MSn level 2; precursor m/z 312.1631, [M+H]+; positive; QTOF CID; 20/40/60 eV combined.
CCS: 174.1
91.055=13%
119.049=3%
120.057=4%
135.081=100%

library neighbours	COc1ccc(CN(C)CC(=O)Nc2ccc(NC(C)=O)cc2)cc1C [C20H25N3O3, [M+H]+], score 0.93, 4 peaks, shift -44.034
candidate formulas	C14H19F2N5O (+0.2 ppm), C16H25NO3S (+1.0 ppm), C15H28Cl2FN (-7.9 ppm), C12H21N7OS (+9.6 ppm), C13H29NO3S2 (-9.8 ppm); 25 CHNOPSFCl formulas within 10 ppm
formula	C16H25NO3S
fragments	135.081 C9H11O+; 120.057 C8H8O+; 91.055 C7H7+
diagnostic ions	91.055 = benzyl/tropylium
smiles	COc1ccc(CN2CCC(C)(C)S(=O)(=O)CC2)cc1C
